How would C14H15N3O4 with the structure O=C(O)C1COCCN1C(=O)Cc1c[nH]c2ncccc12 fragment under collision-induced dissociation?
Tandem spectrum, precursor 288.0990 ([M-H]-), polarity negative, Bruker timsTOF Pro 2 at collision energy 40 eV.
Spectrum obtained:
Dominant [> 30 %] at m/z 129.045 130.051.
Intermediate [5–30 %] at m/z 157.037.
Minor [≤ 5 %] at m/z 131.059 157.041 175.053.
